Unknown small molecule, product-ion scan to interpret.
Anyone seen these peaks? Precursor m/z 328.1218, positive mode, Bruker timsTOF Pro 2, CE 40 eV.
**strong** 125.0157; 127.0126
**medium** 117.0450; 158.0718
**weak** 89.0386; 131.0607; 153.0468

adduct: [M+H]+
neutral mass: 327.1138
precursor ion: C18H19ClN3O+
fragments: 158.0718 C9H8N3+, 125.0157 C7H6Cl+, 117.0450 C7H5N2+
diagnostic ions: 125.0157 = chlorobenzyl
formula: C18H18ClN3O
rdbe: 11
groups: amide, nitrile, benzene ring, pyridine, aryl chloride
smiles: Cc1nc(C(=O)N(C)C(C)Cc2ccc(Cl)cc2)ccc1C#N
